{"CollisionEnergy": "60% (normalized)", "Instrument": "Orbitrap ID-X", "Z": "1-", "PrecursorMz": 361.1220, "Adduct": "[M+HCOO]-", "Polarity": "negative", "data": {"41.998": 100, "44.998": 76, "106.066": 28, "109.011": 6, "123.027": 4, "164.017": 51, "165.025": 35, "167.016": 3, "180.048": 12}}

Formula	C17H20N2O2S
Smiles	CSc1ccc(C(O)CNC(=O)Nc2ccccc2C)cc1
